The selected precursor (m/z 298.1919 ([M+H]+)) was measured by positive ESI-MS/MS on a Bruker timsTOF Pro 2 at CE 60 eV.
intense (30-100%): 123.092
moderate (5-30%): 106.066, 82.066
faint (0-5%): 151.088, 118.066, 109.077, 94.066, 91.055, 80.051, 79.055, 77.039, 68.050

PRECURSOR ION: C18H24N3O+
FORMULA: C18H23N3O
SMILES: c1cc2c(c(NC(=O)Cc3c(C)nn(C)c3C)c1)CCCC2
NAME: N-(5,6,7,8-tetrahydronaphthalen-1-yl)-2-(1,3,5-trimethyl-1H-pyrazol-4-yl)acetamide
